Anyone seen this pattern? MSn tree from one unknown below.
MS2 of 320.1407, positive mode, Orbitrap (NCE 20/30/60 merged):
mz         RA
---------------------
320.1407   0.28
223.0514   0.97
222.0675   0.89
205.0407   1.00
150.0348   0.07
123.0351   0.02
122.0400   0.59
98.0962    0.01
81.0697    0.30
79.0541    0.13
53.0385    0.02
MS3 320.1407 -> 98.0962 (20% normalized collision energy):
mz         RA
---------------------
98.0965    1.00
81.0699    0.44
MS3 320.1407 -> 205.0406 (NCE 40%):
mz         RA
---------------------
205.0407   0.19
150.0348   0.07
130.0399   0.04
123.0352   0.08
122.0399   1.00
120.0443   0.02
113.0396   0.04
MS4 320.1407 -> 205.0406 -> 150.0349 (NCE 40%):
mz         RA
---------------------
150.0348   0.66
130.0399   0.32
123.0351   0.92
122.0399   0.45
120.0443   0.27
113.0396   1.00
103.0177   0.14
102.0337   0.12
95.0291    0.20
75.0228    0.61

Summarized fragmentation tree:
C16H19FN3O3+ -(C10H7FN2O3)-> C6H12N+
C16H19FN3O3+ -(C6H13NO)-> C10H6FN2O2+ -(C2HNO)-> C8H5FNO+
adduct	[M+H]+
formula	C16H18FN3O3
smiles	O=C(NC1CCC(O)CC1)c1nn(-c2ccccc2F)cc1O
